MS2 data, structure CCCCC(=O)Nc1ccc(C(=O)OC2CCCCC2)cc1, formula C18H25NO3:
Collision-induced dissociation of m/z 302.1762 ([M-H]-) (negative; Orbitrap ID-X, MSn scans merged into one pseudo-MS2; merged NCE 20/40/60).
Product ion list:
| m/z | rel. int. | ion |
|---|---|---|
| 41.9984 | 2 | CNO- |
| 83.0501 | 3 | C5H7O- |
| 91.0427 | 11 | C6H5N- |
| 92.0505 | 78 | C6H6N- |
| 135.0319 | 3 | C7H5NO2- |
| 136.0401 | 3 | C7H6NO2- |
| 175.0999 | 7 | C11H13NO- |
| 176.1079 | 100 | C11H14NO- |
| 220.0976 | 52 | C12H14NO3- |
| 302.1762 | 65 | C18H24NO3- |
